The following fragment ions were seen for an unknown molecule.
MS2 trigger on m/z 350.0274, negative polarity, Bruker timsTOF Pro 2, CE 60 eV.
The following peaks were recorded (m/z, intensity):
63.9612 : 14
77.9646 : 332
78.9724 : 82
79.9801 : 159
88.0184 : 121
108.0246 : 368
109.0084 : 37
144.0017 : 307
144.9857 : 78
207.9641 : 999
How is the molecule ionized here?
[M-H]-
Provide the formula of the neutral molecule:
C13H15ClFNO5S
Record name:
4-[(3-chloro-4-fluorobenzenesulfonamido)methyl]oxane-4-carboxylic acid
Predicted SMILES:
O=C(O)C1(CNS(=O)(=O)c2ccc(F)c(Cl)c2)CCOCC1
